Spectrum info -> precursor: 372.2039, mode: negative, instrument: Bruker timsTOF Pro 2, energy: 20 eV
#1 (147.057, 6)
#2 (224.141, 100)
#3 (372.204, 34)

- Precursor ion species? [M-H]-
- Which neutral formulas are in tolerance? C17H29F2N5S (0.0 ppm), C19H27N5O3 (-0.6 ppm), C10H29FN9O3P (-0.9 ppm), C17H24FN9 (-7.2 ppm), C22H31NO2S (+9.7 ppm); 45 CHNOPSFCl formulas within 10 ppm
- Give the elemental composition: C19H27N5O3
- Precursor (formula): C19H26N5O3-
- Which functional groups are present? amide; urea; benzene ring; piperidine; pyrrolidine
- Report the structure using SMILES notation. NC(=O)Nc1ccc(CNC(=O)C2CCN(C(=O)N3CCCC3)CC2)cc1
